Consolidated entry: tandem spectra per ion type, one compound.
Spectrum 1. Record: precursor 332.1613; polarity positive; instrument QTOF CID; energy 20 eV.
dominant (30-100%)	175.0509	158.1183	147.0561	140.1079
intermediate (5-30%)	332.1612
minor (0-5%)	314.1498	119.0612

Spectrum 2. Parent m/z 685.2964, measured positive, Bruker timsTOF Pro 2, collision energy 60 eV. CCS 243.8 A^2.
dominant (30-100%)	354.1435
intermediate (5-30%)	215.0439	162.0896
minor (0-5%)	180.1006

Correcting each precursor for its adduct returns 331.1540 from 332.1613 as [M+H]+, 331.1536 from 685.2964 as [2M+Na]+.
formula: C17H21N3O4
fragments: from the [2M+Na]+ precursor, 354.1435 C17H21N3NaO4+, 180.1006 C8H15NNaO2+, 162.0896 C8H13NNaO+
smiles: O=C(O)CCC1CCCCN1C(=O)Cn1c(=O)[nH]c2ccccc21
